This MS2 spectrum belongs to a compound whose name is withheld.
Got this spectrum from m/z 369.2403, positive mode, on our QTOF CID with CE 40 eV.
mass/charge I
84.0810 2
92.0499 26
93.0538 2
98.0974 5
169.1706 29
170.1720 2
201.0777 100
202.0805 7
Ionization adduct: [M+H]+. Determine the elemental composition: C20H28N6O. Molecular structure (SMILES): O=C(Nc1ccnn1Cc1ccccn1)N1CCC(CN2CCCCC2)C1.
